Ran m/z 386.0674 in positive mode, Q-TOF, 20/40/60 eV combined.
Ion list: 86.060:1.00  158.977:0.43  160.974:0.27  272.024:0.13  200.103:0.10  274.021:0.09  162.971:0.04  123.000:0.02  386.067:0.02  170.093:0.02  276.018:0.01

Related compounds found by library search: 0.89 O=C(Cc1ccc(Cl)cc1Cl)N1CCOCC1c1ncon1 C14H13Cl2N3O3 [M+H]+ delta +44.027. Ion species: [M+H]+. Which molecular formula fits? C16H17Cl2N3O4. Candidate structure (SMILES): COCc1nc(C2COCCN2C(=O)Cc2c(Cl)cccc2Cl)no1.
